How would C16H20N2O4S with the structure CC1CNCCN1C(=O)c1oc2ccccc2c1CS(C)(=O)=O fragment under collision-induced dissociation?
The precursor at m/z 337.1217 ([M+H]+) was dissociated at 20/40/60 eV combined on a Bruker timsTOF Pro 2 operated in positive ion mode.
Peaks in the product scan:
strong (>30%): 159.045 [C10H7O2+] 257.130 [C15H17N2O2+] 337.123 [C16H21N2O4S+]
medium (5-30%): 97.077 [C5H9N2+] 98.085 [C5H10N2+] 103.055 [C8H7+] 131.050 [C9H7O+]
weak (<5%): 77.040 [C6H5+] 115.055 [C9H7+] 147.045 [C9H7O2+] 171.026 175.040
Ion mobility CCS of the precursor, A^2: 174.7
